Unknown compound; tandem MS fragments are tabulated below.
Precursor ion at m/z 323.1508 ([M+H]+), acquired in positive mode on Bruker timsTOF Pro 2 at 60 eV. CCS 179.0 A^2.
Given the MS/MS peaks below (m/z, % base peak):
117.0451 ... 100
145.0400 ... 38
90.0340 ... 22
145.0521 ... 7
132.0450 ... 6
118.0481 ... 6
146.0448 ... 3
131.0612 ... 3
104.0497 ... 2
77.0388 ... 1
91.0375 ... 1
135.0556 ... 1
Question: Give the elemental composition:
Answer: C18H18N4O2
Question: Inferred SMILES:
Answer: CC(=O)N(C)Cc1ccccc1NC(=O)c1ccc2[nH]cnc2c1
